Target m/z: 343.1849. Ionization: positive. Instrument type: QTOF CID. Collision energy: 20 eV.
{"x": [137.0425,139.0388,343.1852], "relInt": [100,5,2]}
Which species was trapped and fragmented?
[M+H]+
Monoisotopic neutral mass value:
342.1766
Which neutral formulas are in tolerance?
C20H26N2OS (+3.0 ppm), C14H28F2N2O3S (-3.6 ppm), C16H26N2O6 (-4.3 ppm), C13H23FN8S (+7.5 ppm); 46 CHNOPSFCl formulas within 10 ppm
Deduce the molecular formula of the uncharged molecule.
C20H26N2OS
Exam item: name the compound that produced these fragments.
2-[methyl({[4-(methylsulfanyl)phenyl]methyl})amino]-N-[(4-methylphenyl)methyl]propanamide
Assigned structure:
CSc1ccc(CN(C)C(C)C(=O)NCc2ccc(C)cc2)cc1
